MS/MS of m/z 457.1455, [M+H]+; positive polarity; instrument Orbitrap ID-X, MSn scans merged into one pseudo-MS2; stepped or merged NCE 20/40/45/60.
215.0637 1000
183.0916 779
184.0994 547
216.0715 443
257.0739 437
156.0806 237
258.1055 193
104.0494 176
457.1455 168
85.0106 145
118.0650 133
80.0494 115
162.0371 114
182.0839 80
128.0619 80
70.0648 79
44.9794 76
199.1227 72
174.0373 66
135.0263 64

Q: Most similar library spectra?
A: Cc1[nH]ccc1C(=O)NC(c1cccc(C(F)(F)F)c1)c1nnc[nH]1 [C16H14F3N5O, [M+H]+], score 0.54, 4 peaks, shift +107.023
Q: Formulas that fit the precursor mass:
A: C23H25ClN4O2S (-1.0 ppm), C20H25FN2O7S (+3.4 ppm), C17H20F3N8O2P (-3.7 ppm), C31H20O4 (+4.5 ppm); 159 CHNOPSFCl formulas within 5 ppm
Q: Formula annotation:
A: C23H25ClN4O2S
Q: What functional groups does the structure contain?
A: amide; methoxy; tertiary amine; thioether; benzene ring; piperidine; aryl chloride
Q: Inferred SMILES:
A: COc1ccc(NC(=O)CSC2=NC3(CCN(C)CC3)N=C2c2ccccc2)cc1Cl
